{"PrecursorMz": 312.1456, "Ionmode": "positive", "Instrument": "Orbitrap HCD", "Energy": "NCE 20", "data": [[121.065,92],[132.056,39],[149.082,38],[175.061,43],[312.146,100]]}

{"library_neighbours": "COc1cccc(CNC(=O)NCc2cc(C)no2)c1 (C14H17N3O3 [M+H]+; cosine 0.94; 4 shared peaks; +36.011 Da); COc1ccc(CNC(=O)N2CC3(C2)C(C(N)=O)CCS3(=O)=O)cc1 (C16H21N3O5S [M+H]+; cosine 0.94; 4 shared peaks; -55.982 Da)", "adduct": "[M+H]+", "neutral_mass": "311.1382", "candidate_formulas": "C16H17N5O2 (+0.3 ppm), C8H18F5N5O2 (+0.8 ppm), C16H25NOS2 (+1.8 ppm), C13H26FNO2S2 (-1.9 ppm); 14 CHNOPSFCl formulas within 5 ppm", "formula": "C16H17N5O2", "smiles": "COc1ccc(CNC(=O)NCc2nnc3ccccn23)cc1"}
